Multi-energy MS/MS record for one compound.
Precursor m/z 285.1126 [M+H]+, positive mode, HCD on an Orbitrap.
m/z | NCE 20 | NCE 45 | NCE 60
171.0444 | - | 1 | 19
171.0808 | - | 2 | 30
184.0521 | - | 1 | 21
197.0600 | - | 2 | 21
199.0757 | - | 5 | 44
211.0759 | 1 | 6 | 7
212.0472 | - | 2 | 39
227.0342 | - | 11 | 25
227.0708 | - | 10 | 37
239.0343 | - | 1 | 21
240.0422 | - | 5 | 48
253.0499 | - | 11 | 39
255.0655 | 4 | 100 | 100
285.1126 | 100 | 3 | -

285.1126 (C17H17O4+) dominates at low energy and 255.0655 (C15H11O4+) at high energy.
1. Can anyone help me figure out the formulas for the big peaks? 255.0655 C15H11O4+; 240.0422 C14H8O4+; 227.0708 C14H11O3+; 212.0472 C13H8O3+; 199.0757 C13H11O2+; 197.0600 C13H9O2+; 171.0444 C11H7O2+
2. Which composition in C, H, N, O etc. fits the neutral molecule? C17H16O4
3. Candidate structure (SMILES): C=CC(C)(C)c1c2ccoc2c(OC)c2oc(=O)ccc12
4. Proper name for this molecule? Benahorin
5. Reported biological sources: Ruta pinnata
